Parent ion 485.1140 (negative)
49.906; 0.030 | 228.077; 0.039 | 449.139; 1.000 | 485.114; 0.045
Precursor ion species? [M+Cl]-
What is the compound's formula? C24H23ClN4O3
Precursor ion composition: C24H23Cl2N4O3-
Major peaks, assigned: 449.139 C24H22ClN4O3-; 228.077 C12H10N3O2-
Compound: N-(3-CHLOROPHENYL)-1-(3-CYANO-6,7-DIMETHOXYQUINOLIN-4-YL)PIPERIDINE-4-CARBOXAMIDE
SMILES: COc1cc2ncc(C#N)c(N3CCC(C(=O)Nc4cccc(Cl)c4)CC3)c2cc1OC
Which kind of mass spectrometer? Orbitrap ID-X
CE: NCE 20%
